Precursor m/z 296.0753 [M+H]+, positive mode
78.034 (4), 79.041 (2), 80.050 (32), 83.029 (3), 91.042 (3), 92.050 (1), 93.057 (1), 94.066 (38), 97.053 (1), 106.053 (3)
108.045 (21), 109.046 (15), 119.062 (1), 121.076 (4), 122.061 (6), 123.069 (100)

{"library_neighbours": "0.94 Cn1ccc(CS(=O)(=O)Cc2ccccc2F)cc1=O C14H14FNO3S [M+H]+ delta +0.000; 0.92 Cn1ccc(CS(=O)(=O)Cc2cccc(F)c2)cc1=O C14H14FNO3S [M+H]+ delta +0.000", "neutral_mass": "295.0678", "candidate_formulas": "C14H14FNO3S (+0.6 ppm), C9H9N7O5 (+5.1 ppm), C8H16F3NO5S (-7.1 ppm), C12H11F2N5S (-7.8 ppm); 43 CHNOPSFCl formulas within 10 ppm", "formula": "C14H14FNO3S", "groups": "sulfone; benzene ring; pyridine; aryl fluoride", "smiles": "Cn1ccc(CS(=O)(=O)Cc2ccc(F)cc2)cc1=O", "name": "4-{[(4-fluorophenyl)methanesulfonyl]methyl}-1-methyl-1,2-dihydropyridin-2-one", "instrument": "Bruker timsTOF Pro 2", "collision_energy": "60 eV", "ccs": "166.8"}
